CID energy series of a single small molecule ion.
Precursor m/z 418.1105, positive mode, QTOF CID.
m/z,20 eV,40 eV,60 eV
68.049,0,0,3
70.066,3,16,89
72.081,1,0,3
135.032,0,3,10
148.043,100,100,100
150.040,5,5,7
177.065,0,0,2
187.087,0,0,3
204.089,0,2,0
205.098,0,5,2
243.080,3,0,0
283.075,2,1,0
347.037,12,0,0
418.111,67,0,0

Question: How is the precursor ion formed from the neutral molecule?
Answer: [M+H]+
Question: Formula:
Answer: C16H23N3O6S2
Question: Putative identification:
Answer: N-[2-hydroxy-5-(pyrrolidine-1-sulfonyl)phenyl]-1-methanesulfonylpyrrolidine-2-carboxamide
Question: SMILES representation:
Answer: CS(=O)(=O)N1CCCC1C(=O)Nc1cc(S(=O)(=O)N2CCCC2)ccc1O
